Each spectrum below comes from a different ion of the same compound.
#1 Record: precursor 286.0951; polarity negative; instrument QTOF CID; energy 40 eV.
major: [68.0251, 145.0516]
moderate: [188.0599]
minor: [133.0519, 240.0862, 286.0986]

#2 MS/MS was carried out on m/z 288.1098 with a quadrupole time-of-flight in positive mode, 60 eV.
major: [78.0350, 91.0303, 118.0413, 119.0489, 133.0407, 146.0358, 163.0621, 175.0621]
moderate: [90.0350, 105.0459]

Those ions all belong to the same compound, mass 287.1024 from 286.0951 as [M-H]-; 287.1025 from 288.1098 as [M+H]+.
{"formula": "C13H13N5O3", "fragments": "from the [M-H]- precursor, 145.0516 C7H5N4-, 68.0251 C2H2N3-", "smiles": "O=C(NCC1(C(=O)O)CC1)c1ccc(-n2cncn2)nc1", "name": "1-({[6-(1H-1,2,4-triazol-1-yl)pyridin-3-yl]formamido}methyl)cyclopropane-1-carboxylic acid"}
